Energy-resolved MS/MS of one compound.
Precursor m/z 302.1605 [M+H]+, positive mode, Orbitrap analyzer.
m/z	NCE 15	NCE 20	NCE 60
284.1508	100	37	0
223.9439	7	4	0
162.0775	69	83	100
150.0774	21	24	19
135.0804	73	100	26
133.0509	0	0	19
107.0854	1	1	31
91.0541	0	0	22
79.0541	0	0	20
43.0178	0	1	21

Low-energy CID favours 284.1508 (C15H18N5O+), whereas high-energy CID favours 162.0775 (C7H8N5+).
FRAGMENTS: 284.1508 C15H18N5O+; 162.0775 C7H8N5+; 150.0774 C6H8N5+; 135.0804 C9H11O+; 133.0509 C6H5N4+; 107.0854 C8H11+; 91.0541 C7H7+; 79.0541 C6H7+
FORMULA: C15H19N5O2
SMILES: Cc1cc(C(O)CCNc2ncnc3c2ncn3C)c(C)o1
